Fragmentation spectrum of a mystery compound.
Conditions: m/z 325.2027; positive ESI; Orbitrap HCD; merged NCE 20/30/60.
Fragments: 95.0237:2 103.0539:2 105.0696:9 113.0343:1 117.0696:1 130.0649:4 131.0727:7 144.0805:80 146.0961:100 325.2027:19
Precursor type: [M+H]+
Best-fit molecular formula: C19H24N4O
Tentative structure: C1(n2nccc2C(=O)NC2CN(C)Cc3ccccc32)CCCC1
